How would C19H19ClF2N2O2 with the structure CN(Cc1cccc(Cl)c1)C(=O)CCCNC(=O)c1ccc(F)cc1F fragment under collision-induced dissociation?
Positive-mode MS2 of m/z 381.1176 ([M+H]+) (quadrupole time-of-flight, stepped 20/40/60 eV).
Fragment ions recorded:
113.020	10	C6H3F2+
125.016	30
141.015	100	C7H3F2O+
156.058	5	C8H11ClN+
224.084	14	C12H15ClNO+
226.071	16
381.118	17	C19H20ClF2N2O2+
